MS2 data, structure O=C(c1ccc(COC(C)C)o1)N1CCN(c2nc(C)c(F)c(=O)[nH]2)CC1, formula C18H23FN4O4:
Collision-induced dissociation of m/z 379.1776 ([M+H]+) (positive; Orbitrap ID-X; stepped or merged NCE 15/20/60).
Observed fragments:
peaks <- data.frame(mass = c(53.038, 69.033, 81.033, 83.060, 97.028, 109.028, 167.070, 182.072, 209.083, 237.078, 319.120, 379.177),
  y = c(5, 9, 15, 3, 9, 6, 5, 8, 23, 4, 100, 12))
